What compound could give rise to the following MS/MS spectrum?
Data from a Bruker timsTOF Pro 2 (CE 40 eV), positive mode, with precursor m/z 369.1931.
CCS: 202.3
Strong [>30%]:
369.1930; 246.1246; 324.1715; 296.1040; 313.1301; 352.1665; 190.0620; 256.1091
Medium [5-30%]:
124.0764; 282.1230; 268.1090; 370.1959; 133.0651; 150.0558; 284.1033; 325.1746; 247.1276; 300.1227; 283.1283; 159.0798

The [M+H]+ assignment implies a neutral mass of 369.1931 - 1.0073 = 368.1858 Da.
Of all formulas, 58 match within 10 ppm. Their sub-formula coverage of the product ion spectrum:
C13H24N10OS +0.8 ppm, 87%
C20H24N4O3 +2.7 ppm, 91%
C17H28ClF3N2O +4.3 ppm, 88%
C15H25ClN8O +5.0 ppm, 91%
Fragment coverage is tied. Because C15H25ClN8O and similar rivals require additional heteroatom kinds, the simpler C20H24N4O3 is chosen (+2.7 ppm; RDBE 11).
Diagnostic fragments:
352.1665 C20H22N3O3+, loss of ammonia (H3N)
324.1715 C19H22N3O2+, loss of formamide (or NH3 + CO) (CH3NO)
313.1301 C16H17N4O3+, loss of C4H8
296.1040 C16H14N3O3+, loss of C4H11N
246.1246 C13H16N3O2+, loss of C7H9NO
Final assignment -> N-[4-carbamoyl-3-(piperidin-1-yl)phenyl]-2-(cyclopropylmethyl)-1,3-oxazole-4-carboxamide, C20H24N4O3, C1CCCCN1c1cc(NC(=O)c2coc(CC3CC3)n2)ccc1C(N)=O
